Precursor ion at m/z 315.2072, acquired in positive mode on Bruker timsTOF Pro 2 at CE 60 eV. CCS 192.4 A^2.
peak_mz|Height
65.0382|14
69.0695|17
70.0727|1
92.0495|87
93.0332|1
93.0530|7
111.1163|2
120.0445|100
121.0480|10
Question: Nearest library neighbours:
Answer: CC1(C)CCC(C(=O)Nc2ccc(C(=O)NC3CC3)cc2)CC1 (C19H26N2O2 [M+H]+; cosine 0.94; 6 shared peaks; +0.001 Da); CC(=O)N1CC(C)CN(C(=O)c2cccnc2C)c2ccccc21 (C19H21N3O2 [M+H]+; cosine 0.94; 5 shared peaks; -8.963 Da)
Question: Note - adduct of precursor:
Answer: [M+H]+
Question: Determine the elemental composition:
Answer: C19H26N2O2
Question: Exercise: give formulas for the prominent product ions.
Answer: 120.0445 C7H6NO+; 92.0495 C6H6N+; 69.0695 C5H9+; 65.0382 C5H5+
Question: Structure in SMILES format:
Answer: CC1(C)CCCC(C(=O)Nc2ccc(C(=O)NC3CC3)cc2)C1
